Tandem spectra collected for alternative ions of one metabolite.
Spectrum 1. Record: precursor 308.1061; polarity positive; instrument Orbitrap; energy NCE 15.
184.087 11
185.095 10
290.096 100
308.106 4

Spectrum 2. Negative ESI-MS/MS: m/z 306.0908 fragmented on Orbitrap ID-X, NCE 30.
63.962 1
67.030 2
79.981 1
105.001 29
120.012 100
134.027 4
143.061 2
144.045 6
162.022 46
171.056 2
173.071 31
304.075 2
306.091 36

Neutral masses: 307.0988 from 308.1061 as [M+H]+, 307.0981 from 306.0908 as [M-H]-.
- Based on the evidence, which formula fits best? C14H17N3O3S
- Note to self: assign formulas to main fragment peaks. from the [M-H]- precursor, 173.071 C10H9N2O-, 162.022 C5H8NO3S-, 134.027 C4H8NO2S-, 120.012 C3H6NO2S-, 105.001 C3H5O2S-
- Structure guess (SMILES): O=S(=O)(NCC(O)c1ccc(-n2cccn2)cc1)C1CC1
- Proper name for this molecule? N-{2-hydroxy-2-[4-(1H-pyrazol-1-yl)phenyl]ethyl}cyclopropanesulfonamide
